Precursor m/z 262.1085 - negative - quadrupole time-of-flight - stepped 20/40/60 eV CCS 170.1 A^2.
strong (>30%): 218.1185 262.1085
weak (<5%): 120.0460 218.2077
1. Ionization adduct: [M-H]-
2. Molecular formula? C14H17NO4
3. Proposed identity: 3-{[(2-methyloxolan-2-yl)methyl]carbamoyl}benzoic acid
4. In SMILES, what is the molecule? CC1(CNC(=O)c2cccc(C(=O)O)c2)CCCO1
